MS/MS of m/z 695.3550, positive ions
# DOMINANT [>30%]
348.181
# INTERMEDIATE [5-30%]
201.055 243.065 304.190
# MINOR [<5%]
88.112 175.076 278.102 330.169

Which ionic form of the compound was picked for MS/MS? [2M+H]+. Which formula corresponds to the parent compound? C19H25NO5. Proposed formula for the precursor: C38H51N2O10+. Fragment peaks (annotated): 348.181 C19H26NO5+, 330.169 C19H24NO4+, 304.190 C18H26NO3+, 243.065 C14H11O4+, 201.055 C12H9O3+. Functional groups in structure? carboxylic acid, lactam, benzene ring. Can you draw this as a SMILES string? N1(CC(C)(C)C)C(=O)CCC(C(=O)O)C1c1cccc2c1OCCO2. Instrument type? Bruker timsTOF Pro 2. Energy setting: stepped 20/40/60 eV. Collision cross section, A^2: 275.0.
